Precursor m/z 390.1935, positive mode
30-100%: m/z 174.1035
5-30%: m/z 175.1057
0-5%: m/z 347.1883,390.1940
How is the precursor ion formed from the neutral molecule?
[M+H]+
Formula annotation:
C22H23N5O2
Which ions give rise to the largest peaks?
174.1035 C10H12N3+
2D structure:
Cn1cc(-c2ccccc2)c(NC(=O)NCc2cccc(N3CCCC3=O)c2)n1
Which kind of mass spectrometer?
Bruker timsTOF Pro 2
CE:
20 eV
CCS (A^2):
191.6
